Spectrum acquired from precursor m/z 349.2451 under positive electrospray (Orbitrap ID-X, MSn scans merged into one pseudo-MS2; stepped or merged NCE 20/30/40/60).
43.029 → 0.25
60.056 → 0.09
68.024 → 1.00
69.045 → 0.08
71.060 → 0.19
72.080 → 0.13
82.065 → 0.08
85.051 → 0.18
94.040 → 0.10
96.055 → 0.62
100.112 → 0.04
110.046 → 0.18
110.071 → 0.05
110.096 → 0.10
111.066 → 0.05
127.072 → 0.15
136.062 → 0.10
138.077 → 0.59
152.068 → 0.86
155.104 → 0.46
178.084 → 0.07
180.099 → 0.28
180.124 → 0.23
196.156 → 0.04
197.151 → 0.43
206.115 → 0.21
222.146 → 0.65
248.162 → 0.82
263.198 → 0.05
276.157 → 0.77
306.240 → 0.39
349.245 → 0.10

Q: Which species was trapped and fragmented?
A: [M+H]+
Q: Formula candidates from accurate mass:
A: C16H28N8O (-2.3 ppm), C18H31F3N2O (-2.9 ppm), C20H35ClF2 (-4.9 ppm); 8 CHNOPSFCl formulas within 5 ppm
Q: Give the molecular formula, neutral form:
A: C16H28N8O
Q: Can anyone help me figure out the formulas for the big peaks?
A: 276.157 C12H18N7O+, 248.162 C11H18N7+, 222.146 C9H16N7+, 197.151 C8H17N6+, 138.077 C5H8N5+
Q: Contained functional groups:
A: amide, nitrile
Q: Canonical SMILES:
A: CCNc1nc(NC(C)C)nc(N(C#N)C(C)C(=O)N(CC)CC)n1
